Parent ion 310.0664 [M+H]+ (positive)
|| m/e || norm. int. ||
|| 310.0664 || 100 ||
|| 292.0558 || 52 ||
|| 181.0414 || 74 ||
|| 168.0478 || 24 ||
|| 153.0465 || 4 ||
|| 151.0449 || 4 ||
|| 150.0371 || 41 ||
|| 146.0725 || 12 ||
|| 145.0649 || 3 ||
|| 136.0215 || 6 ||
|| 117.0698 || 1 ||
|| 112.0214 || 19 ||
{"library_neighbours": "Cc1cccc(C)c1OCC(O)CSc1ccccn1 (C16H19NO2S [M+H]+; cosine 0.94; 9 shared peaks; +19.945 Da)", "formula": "C15H16ClNO2S", "smiles": "Cc1cc(OCC(O)CSc2ccccn2)ccc1Cl", "instrument": "Orbitrap ID-X", "collision_energy": "NCE 20%"}
